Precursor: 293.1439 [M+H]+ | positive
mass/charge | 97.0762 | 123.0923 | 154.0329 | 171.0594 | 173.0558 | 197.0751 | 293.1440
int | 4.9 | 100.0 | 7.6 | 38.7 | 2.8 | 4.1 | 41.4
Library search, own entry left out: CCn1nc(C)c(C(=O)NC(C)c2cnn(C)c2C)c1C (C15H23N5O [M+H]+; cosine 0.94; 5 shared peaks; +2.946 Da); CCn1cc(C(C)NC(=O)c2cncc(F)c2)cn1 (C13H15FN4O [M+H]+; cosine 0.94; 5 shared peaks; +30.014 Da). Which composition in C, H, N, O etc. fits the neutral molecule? C14H20N4OS. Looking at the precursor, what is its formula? C14H21N4OS+. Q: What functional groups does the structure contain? amide, pyrazole, thiazole. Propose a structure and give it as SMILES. n1cc(C(C)NC(=O)c2sc(CC)nc2C)c(C)n1C. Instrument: Bruker timsTOF Pro 2. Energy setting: 20 eV. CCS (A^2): 177.3.
